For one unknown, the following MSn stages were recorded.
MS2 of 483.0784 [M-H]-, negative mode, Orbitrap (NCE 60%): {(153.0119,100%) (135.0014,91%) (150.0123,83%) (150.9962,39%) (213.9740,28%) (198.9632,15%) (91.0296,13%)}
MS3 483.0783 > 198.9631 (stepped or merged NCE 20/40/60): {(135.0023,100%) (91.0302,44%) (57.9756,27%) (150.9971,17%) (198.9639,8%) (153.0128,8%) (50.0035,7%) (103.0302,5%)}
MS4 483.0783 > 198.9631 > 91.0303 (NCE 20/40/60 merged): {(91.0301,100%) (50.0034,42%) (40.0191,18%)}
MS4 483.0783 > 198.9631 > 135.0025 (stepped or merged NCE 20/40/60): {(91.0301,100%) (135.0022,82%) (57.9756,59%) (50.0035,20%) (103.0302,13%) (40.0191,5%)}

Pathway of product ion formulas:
C20H18F3N4O3S2- -(C14H15F3N2O)-> C6H3N2O2S2- -(O2S)-> C6H3N2S-
- Neutral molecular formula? C20H19F3N4O3S2
- Translate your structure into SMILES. O=C(NCc1cccc(C(F)(F)F)c1)C1CCN(S(=O)(=O)c2cccc3nsnc23)CC1
